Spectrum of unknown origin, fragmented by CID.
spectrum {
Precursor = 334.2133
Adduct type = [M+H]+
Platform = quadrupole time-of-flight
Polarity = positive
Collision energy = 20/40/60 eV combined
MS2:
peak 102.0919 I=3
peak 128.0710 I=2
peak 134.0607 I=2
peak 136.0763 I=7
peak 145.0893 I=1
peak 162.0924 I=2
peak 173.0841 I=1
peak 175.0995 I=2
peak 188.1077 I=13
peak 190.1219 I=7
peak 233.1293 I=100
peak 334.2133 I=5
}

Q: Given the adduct [M+H]+, what is the neutral mass? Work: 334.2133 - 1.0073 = 333.2060 Da.
18 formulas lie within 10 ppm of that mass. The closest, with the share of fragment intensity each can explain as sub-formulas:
C11H27N9OS +0.3 ppm, 79%
C18H27N3O3 +2.3 ppm, 95%
C12H28N7O2P +5.4 ppm, 88%
C11H24FN9O2 +7.0 ppm, 97%
Result: C18H27N3O3 (+2.3 ppm, RDBE 7). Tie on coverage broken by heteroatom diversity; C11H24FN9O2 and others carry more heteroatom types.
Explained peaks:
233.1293 C13H17N2O2+, loss of C5H11NO
190.1219 C12H16NO+, loss of C6H12N2O2
188.1077 C12H14NO+, loss of C6H14N2O2
136.0763 C8H10NO+, loss of C10H18N2O2
102.0919 C5H12NO+, loss of C13H16N2O2
Which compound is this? N-{[1-(3-methoxyphenyl)pyrrolidin-3-yl]methyl}-2-methylmorpholine-4-carboxamide, C18H27N3O3, SMILES COc1cccc(N2CCC(CNC(=O)N3CCOC(C)C3)C2)c1.
